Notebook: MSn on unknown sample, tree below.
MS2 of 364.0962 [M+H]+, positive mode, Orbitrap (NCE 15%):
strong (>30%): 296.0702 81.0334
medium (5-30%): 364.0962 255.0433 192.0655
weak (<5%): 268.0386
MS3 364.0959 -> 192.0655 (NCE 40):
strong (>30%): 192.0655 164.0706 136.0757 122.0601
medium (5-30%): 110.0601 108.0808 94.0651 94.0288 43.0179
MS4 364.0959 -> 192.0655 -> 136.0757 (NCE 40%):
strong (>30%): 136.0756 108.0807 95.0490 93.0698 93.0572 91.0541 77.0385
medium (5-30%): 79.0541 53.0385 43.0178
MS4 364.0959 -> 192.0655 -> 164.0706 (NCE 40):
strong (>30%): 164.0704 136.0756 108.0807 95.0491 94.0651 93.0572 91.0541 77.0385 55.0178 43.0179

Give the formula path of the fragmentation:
C16H18N3O5S+ -(C6H8N2O2S)-> C10H10NO3+ -(C2O2)-> C8H10NO+
C16H18N3O5S+ -(C6H8N2O2S)-> C10H10NO3+ -(CO)-> C9H10NO2+
FORMULA	C16H17N3O5S
SMILES	CCOC(=O)c1csc(NC(=O)C2CC(=O)N(Cc3ccco3)C2)n1
